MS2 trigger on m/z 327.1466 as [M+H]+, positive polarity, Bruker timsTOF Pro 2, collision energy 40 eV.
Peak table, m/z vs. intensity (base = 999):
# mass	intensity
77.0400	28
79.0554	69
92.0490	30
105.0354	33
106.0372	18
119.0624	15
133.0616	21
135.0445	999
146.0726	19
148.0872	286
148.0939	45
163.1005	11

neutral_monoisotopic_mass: 326.1379. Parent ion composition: C17H19N4O3+. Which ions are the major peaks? 148.0872 C8H10N3+; 135.0445 C8H7O2+; 105.0354 C7H5O+; 92.0490 C6H6N+; 79.0554 C6H7+. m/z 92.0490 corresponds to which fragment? C6H6N+. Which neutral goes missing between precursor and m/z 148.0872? C9H9NO3. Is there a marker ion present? 135.0445 = methylenedioxybenzyl or methoxybenzoyl, 77.0400 = phenyl. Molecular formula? C17H18N4O3. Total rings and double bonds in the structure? 11. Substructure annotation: amide; tertiary amine; benzene ring; pyrimidine. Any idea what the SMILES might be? O=C(CN1CCc2cncnc2C1)NCc1ccc2c(c1)OCO2. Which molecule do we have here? N-[(1,3-dioxaindan-5-yl)methyl]-2-{5H,6H,7H,8H-pyrido[3,4-d]pyrimidin-7-yl}acetamide.
